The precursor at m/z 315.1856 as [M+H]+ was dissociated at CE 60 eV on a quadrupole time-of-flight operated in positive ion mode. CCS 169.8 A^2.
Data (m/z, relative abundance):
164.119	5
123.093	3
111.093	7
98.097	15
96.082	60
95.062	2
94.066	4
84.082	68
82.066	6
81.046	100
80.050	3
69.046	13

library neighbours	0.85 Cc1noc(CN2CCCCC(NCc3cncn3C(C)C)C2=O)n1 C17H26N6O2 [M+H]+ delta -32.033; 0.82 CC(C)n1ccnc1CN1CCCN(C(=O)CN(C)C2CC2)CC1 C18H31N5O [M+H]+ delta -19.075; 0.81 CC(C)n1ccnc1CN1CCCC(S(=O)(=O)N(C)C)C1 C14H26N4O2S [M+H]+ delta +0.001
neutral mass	314.1776
formula	C14H26N4O2S
fragments	98.097 C6H12N+, 96.082 C6H10N+, 84.082 C5H10N+
smiles	CC(C)n1cncc1CN1CCCC(S(=O)(=O)N(C)C)C1
name	N,N-dimethyl-1-{[1-(propan-2-yl)-1H-imidazol-5-yl]methyl}piperidine-3-sulfonamide
